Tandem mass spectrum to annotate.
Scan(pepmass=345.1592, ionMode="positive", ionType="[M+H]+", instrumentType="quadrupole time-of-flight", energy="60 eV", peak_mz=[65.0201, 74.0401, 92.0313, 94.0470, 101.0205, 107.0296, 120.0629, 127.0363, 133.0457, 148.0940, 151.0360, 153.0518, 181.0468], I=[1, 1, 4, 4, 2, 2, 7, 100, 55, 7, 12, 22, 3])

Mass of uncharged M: 344.1512
Deduce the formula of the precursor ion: C17H21F4N2O+
Annotate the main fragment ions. 181.0468 C10H7F2O+, 148.0940 C7H12F2N+, 120.0629 C5H8F2N+, 94.0470 C3H6F2N+, 92.0313 C3H4F2N+
Identify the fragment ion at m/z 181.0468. C10H7F2O+
What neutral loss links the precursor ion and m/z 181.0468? C7H14F2N2
What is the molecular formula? C17H20F4N2O
How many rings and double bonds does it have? 7
What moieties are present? amide; tertiary amine; benzene ring; piperidine; aryl fluoride
Assigned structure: O=C(NC1CCN(CC(F)F)CC1)C1CC1c1c(F)cccc1F
